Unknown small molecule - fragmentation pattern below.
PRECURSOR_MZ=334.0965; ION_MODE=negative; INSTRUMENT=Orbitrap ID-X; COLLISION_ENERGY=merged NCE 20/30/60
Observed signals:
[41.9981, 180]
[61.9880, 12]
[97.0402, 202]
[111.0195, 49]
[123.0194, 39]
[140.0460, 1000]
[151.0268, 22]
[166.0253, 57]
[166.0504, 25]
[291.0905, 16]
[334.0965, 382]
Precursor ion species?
[M-H]-
What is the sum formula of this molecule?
C16H18ClN3O3
Q: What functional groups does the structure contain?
amide, benzene ring, pyrimidine, aryl chloride
Best-matching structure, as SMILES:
CCCC(C(=O)NCc1cc(=O)[nH]c(=O)[nH]1)c1ccc(Cl)cc1
